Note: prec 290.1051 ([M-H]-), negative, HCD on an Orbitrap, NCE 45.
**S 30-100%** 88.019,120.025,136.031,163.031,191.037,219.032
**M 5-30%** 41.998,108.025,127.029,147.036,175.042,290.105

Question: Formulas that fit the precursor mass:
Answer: C16H13N5O (+1.3 ppm), C8H14F5N5O (+1.8 ppm), C9H19F2NO7 (-2.0 ppm), C13H14FN5O2 (-2.7 ppm); 14 CHNOPSFCl formulas within 5 ppm
Question: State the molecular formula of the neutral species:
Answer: C13H14FN5O2
Question: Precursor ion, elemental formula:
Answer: C13H13FN5O2-
Question: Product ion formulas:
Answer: 175.042 C8H4FN4-, 136.031 C6H3FN3-, 41.998 CNO-
Question: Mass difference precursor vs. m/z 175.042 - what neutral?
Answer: C5H9NO2
Question: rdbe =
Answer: 9
Question: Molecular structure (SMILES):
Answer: O=C(NCC(=O)N1CCCC1)c1cc(F)cc2n[nH]nc12
